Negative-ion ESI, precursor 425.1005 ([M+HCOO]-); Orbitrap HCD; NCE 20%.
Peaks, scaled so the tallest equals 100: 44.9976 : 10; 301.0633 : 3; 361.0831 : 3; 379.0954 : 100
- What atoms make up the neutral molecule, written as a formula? C19H21ClO6
- Enter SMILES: OCC1OC(c2ccc(Cl)c(Cc3ccc(O)cc3)c2)C(O)C(O)C1O
